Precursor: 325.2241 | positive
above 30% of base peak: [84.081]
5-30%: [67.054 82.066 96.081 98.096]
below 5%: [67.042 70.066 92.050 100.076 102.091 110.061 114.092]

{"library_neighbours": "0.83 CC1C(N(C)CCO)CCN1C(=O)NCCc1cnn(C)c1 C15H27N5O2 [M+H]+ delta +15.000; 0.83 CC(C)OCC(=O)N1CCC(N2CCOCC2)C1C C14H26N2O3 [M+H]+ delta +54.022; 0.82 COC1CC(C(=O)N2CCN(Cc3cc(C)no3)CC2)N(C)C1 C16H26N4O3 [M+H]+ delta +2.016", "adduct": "[M+H]+", "formula": "C16H28N4O3", "fragments": "98.096 C6H12N+; 84.081 C5H10N+; 82.066 C5H8N+", "smiles": "C1(N(C)CCO)CCN(C(=O)Nc2c(C)noc2C(C)C)C1C", "instrument": "Bruker timsTOF Pro 2", "collision_energy": "60 eV", "ccs": "180.7"}
